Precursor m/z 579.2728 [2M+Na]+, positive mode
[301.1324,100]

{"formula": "C18H18N2O", "instrument": "Bruker timsTOF Pro 2", "collision_energy": "20 eV", "ccs": "291.1"}
